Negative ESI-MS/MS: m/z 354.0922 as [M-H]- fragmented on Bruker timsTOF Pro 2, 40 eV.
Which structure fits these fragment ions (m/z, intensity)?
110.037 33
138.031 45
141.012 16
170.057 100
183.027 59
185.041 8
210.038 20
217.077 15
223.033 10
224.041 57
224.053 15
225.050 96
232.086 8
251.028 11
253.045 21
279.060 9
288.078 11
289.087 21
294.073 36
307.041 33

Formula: C18H17N3O3S
Smiles: COC(=O)N(C)CC(=O)Nc1nc(-c2ccc3ccccc3c2)cs1
Name: methyl N-methyl-N-({[4-(naphthalen-2-yl)-1,3-thiazol-2-yl]carbamoyl}methyl)carbamate
